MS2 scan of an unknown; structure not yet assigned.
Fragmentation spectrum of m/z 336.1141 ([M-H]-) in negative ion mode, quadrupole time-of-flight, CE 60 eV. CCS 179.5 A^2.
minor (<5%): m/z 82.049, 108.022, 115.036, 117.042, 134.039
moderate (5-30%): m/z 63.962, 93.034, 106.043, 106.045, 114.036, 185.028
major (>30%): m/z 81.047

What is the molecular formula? C14H19N5O3S
Give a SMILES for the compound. CCOc1ccc(S(=O)(=O)NC(C)c2nnnn2C2CC2)cc1
